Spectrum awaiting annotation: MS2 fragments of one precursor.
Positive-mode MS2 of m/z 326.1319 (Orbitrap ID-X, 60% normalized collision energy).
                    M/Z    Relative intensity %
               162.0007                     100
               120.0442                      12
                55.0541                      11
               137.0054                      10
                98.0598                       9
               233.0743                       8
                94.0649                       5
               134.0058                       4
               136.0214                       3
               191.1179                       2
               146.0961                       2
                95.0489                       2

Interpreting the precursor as [M+H]+ gives M = 326.1319 - 1.0073, i.e. 325.1246 Da.
Mass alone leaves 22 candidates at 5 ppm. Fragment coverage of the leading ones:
C10H15N9O4 -0.2 ppm, 88%
C18H19N3OS -0.8 ppm, 100%
C12H18F3N3O4 -1.0 ppm, 82%
C15H20FN3O2S -4.3 ppm, 100%
Candidate C18H19N3OS preferred (-0.8 ppm, RDBE 11); candidates such as C15H20FN3O2S achieve the same coverage only with more heteroatom kinds.
The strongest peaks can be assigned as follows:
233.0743 C12H13N2OS+, loss of C6H7N
162.0007 C8H4NOS+, loss of C10H16N2
120.0442 C7H6NO+, loss of C11H14N2S
98.0598 C5H8NO+, loss of C13H12N2S
55.0541 C4H7+, loss of C14H13N3OS
Q: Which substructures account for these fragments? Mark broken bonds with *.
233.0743 *C(=S)Nc1ccc(C(=O)N2CCCC2)cc1
162.0007 *C(=O)c1ccc(NC(*)=S)cc1
120.0442 *Nc1ccc(C(*)=O)cc1
98.0598 *C(=O)N1CCCC1
Record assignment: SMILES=O=C(c1ccc(NC(=S)Nc2ccccc2)cc1)N1CCCC1; formula=C18H19N3OS
